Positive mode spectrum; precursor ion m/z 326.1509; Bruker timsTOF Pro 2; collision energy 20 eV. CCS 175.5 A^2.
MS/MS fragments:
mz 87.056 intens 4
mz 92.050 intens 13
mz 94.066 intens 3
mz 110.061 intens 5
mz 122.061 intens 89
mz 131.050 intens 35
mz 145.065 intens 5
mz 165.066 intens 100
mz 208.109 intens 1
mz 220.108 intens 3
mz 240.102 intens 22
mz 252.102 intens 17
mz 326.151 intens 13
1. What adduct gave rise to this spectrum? [M+H]+
2. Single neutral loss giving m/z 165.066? C10H11NO
3. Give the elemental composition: C18H19N3O3
4. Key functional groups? methoxy, urea, benzene ring, pyridine, furan
5. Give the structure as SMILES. COc1ncccc1CNC(=O)N(C)Cc1cc2ccccc2o1
